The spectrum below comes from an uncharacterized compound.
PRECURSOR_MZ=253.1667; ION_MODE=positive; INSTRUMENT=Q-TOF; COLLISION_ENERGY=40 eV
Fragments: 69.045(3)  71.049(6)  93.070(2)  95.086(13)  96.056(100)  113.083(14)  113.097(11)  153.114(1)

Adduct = [M+H]+
Neutral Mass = 252.1586
Precursor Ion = C12H21N4O2+
Fragments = 113.097 C7H13O+, 113.083 C4H9N4+, 96.056 C4H6N3+, 95.086 C7H11+, 71.049 C4H7O+
Formula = C12H20N4O2
Rdbe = 5
Groups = amide
Smiles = CCC1OCCCC1C(=O)NCc1ncn(C)n1
